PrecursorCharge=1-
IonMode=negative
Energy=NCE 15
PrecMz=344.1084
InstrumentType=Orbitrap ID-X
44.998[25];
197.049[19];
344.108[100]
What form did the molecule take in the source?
[M+Cl]-
Suggest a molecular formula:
C16H23NO3S
PRECURSOR_FORMULA:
C16H23ClNO3S-
Predicted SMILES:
O=C(CSC1CCCC1)NCC1(O)CCCc2occc21
